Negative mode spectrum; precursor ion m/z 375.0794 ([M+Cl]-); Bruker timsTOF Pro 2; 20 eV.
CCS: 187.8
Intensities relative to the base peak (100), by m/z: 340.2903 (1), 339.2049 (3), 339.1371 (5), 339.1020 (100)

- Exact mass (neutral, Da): 340.1091
- Which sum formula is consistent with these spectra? C18H17ClN4O
- Structure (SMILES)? Cc1ccc2[nH]c(C3CCCN3C(=O)c3ccc(Cl)cn3)nc2c1
